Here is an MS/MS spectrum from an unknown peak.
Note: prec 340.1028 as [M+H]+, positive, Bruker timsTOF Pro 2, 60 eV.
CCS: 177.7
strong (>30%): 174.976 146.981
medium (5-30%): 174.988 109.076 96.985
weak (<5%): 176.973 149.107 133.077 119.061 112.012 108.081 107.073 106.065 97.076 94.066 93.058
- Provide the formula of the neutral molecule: C16H16ClF2N3O
- Structure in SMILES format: Cc1c(C2CCCN2C(=O)c2ccc(F)c(Cl)c2F)cnn1C
- Which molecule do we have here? 4-[1-(3-chloro-2,4-difluorobenzoyl)pyrrolidin-2-yl]-1,5-dimethyl-1H-pyrazole
